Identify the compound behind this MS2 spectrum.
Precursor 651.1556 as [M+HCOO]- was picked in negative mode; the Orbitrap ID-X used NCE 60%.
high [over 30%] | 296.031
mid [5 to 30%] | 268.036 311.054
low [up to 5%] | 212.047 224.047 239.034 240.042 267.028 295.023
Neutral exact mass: 606.1585
What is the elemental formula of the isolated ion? C29H31O17-
Major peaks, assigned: 311.054 C17H11O6-, 296.031 C16H8O6-, 268.036 C15H8O5-
Which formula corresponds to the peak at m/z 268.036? C15H8O5-
Which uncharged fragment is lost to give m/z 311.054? C12H20O11
Formula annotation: C28H30O15
Ring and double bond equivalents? 14
Is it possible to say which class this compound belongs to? Isoflavonoid O-glycosides
Contained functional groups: alcohol, methoxy, glycoside, benzene ring
Predicted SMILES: COc1cc2c(=O)c(-c3ccc4c(c3)OCO4)coc2cc1OC1OC(COC2OCC(O)(CO)C2O)C(O)C(O)C1O
